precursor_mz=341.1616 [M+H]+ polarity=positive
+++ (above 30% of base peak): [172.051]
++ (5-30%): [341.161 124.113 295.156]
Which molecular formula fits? C18H20N4O3. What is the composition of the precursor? C18H21N4O3+. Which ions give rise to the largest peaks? 295.156 C17H19N4O+; 172.051 C9H6N3O+; 124.113 C8H14N+. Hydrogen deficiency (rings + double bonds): 11. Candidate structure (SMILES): O=C(O)C1CC2CCCCC2N1C(=O)c1ccc(-c2ncn[nH]2)cc1. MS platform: Bruker timsTOF Pro 2. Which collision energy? 20 eV. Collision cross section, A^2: 181.9.
